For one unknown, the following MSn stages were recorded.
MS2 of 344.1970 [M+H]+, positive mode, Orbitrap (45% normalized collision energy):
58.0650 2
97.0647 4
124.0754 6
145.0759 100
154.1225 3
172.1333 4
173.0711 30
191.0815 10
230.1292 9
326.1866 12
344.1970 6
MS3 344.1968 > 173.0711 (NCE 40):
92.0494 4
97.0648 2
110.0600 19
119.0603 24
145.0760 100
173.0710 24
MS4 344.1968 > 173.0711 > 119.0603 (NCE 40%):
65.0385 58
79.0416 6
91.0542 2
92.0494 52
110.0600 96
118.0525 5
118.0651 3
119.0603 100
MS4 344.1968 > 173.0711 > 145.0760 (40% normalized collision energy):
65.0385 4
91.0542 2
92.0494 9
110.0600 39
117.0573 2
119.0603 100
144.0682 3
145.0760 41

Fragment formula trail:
C19H26N3O3+ -(C9H17NO2)-> C10H9N2O+ -(C3H2O)-> C7H7N2+
C19H26N3O3+ -(C9H17NO2)-> C10H9N2O+ -(CO)-> C9H9N2+
1. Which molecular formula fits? C19H25N3O3
2. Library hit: 1-{2-methyl-1,9-dioxa-4-azaspiro[5.5]undecan-4-yl}-2-{8-methylimidazo[1,2-a]pyridin-2-yl}ethan-1-one
3. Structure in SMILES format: C1COCCC12CN(C(=O)Cc1cn3cccc(C)c3n1)CC(C)O2
